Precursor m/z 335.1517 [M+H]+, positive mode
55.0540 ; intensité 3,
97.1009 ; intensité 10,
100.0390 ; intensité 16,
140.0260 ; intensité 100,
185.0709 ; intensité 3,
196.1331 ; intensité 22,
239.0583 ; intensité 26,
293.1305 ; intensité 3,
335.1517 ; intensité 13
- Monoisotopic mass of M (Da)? 334.1448
- Neutral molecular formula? C18H23ClN2O2
- Write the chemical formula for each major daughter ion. 239.0583 C11H12ClN2O2+; 196.1331 C11H18NO2+; 140.0260 C7H7ClN+; 100.0390 C4H6NO2+; 97.1009 C7H13+
- Hydrogen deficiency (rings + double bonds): 8
- Structure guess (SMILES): C1CC(NC(=O)C2CC(=O)N(c3ccc(Cl)cc3)C2)CCC1C
- Which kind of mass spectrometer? Orbitrap ID-X
- CE: 30% (normalized)
